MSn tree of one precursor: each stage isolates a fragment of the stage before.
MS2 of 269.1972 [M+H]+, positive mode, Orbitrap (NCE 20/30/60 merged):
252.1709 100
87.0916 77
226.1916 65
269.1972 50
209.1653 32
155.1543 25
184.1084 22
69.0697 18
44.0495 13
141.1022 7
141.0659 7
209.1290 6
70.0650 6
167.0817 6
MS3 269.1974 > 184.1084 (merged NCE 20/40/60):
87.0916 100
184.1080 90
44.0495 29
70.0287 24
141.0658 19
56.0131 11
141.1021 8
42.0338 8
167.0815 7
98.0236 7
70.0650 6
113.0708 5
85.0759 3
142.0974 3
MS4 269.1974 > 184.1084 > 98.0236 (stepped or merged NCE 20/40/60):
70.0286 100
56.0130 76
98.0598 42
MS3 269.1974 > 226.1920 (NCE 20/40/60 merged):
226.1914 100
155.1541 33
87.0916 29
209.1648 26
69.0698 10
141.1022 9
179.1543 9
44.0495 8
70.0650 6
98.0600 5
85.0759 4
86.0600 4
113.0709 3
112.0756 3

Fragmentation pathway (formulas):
C13H25N4O2+ -(C5H11N)-> C8H14N3O2+ -(C4H10N2)-> C4H4NO2+
C13H25N4O2+ -(CHNO)-> C12H24N3O+
1. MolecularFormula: C13H24N4O2
2. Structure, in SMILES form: NC(=O)NCCC(=O)N1CCN(C2CCCC2)CC1
